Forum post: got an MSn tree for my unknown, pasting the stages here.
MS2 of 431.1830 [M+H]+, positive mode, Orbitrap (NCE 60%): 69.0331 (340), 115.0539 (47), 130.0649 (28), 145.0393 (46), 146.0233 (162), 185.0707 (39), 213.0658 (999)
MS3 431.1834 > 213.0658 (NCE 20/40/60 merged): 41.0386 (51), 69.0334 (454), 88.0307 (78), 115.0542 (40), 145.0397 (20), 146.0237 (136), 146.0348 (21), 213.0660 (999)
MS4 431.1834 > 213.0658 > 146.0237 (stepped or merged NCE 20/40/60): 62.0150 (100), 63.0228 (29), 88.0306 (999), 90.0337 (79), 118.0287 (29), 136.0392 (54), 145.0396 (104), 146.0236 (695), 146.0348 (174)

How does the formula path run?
C23H23N6O3+ -(C11H14N4O)-> C12H9N2O2+
1. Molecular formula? C23H22N6O3
2. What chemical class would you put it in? Organoheterocyclic compounds > Azoles > Oxadiazoles
3. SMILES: O=C(c1ccc(-c2noc(C3CC3)n2)cc1)N1CCCN(c2nc3ncccc3o2)CC1
4. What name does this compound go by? 1-[4-(5-CYCLOPROPYL-1,2,4-OXADIAZOL-3-YL)BENZOYL]-4-{[1,3]OXAZOLO[4,5-B]PYRIDIN-2-YL}-1,4-DIAZEPANE
